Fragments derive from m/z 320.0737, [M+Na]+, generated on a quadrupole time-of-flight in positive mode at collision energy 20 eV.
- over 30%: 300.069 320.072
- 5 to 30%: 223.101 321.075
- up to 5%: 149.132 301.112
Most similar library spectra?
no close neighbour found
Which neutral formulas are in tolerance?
C7H16FN7OS2 (+1.0 ppm), C14H16FNO3S (+3.3 ppm), C11H14F3NO5 (+7.0 ppm); 38 CHNOPSFCl formulas within 10 ppm
Predicted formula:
C14H16FNO3S
Exercise: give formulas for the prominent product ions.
300.069 C14H15NNaO3S+
double_bond_equivalents:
7
Give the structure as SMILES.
CC1(F)CCCN(S(=O)(=O)c2cccc3ccoc23)C1
